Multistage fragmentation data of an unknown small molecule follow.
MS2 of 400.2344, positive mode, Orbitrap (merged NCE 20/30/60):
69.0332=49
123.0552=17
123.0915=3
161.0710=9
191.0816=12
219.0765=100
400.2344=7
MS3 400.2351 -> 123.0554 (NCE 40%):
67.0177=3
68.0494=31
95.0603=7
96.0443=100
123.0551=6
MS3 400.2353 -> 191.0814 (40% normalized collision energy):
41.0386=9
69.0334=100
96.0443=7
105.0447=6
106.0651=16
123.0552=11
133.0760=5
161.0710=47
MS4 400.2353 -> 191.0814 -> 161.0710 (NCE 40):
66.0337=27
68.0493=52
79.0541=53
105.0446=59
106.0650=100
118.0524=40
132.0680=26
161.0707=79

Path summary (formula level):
C21H30N5O3+ -(C15H23N3O2)-> C6H7N2O+
C21H30N5O3+ -(C11H19N3O)-> C10H11N2O2+ -(CH2O)-> C9H9N2O+
ADDUCT: [M+H]+
FORMULA: C21H29N5O3
SMILES: Cc1nn(C)c(C)c1CCCN(C)C(=O)COc1ccc(NC(=O)C2CC2)cn1
NAME: N-[6-({METHYL[3-(1,3,5-TRIMETHYL-1H-PYRAZOL-4-YL)PROPYL]CARBAMOYL}METHOXY)PYRIDIN-3-YL]CYCLOPROPANECARBOXAMIDE
